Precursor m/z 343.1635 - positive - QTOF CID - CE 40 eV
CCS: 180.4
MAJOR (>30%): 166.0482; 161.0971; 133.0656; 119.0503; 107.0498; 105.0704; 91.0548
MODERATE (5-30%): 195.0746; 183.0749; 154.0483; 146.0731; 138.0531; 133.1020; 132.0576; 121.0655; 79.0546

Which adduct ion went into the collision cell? [M+H]+. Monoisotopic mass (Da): 342.1555. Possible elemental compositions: C17H21F3N2O2 (+2.1 ppm), C17H24F2N2OS (-4.4 ppm), C20H20F2N2O (+5.4 ppm), C14H25F3N2O2S (-7.8 ppm), C16H23FN2O5 (-8.4 ppm); 57 CHNOPSFCl formulas within 10 ppm. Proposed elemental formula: C17H21F3N2O2. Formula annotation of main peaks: 183.0749 C6H10F3N2O+; 166.0482 C6H7F3NO+; 146.0731 C10H10O+; 105.0704 C8H9+; 91.0548 C7H7+. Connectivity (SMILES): C1(C(=O)NCc2ccccc2OC2CCC2)CNCC1C(F)(F)F.
